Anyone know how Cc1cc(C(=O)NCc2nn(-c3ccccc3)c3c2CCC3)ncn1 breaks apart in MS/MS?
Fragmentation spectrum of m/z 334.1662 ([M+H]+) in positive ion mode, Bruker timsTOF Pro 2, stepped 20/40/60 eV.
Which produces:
77.039:6[C6H5+] 117.057:5 130.066:4 156.080:10 169.079:3 170.095:4 197.108:100[C13H13N2+] 334.166:14[C19H20N5O+]
Ion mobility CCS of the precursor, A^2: 184.8
